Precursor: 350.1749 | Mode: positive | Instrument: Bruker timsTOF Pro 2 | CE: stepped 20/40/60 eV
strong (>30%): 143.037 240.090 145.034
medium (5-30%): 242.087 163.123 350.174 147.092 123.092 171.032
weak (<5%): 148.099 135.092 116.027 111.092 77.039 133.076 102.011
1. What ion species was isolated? [M+H]+
2. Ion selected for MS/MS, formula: C17H25ClN5O+
3. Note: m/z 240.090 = C11H15ClN3O+
4. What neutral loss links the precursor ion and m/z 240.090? C6H10N2
5. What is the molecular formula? C17H24ClN5O
6. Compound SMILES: Cc1nn(CC(=O)N2CCCC2c2c(C)nn(C)c2C)c(C)c1Cl
